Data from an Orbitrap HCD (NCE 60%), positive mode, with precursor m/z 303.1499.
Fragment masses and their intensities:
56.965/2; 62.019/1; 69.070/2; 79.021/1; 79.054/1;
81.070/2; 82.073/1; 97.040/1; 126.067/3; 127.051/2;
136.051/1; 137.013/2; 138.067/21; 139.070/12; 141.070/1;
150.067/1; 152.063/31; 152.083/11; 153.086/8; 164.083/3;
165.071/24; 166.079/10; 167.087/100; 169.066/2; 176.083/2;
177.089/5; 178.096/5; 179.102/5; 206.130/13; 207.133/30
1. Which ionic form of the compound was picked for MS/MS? [M+H-H2O]+
2. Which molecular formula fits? C20H20N2O2
3. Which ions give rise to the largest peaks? 167.087 C13H11+, 165.071 C13H9+, 152.063 C12H8+
4. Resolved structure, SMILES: O=C(NCCC(O)c1cccc2ccccc12)Nc1ccccc1
